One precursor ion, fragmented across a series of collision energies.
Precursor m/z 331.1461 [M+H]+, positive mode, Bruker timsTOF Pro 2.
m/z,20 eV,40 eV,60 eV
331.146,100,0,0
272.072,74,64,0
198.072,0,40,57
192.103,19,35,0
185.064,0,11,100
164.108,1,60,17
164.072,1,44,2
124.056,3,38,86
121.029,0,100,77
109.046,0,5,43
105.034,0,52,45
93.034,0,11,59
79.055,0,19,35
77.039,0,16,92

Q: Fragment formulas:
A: 272.072 C15H11FNO3+; 198.072 C13H9FN+; 124.056 C7H7FN+; 109.046 C7H6F+
Q: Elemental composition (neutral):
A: C18H19FN2O3
Q: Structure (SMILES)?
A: CCN(C)C(=O)c1cccc(OCC(=O)Nc2cccc(F)c2)c1
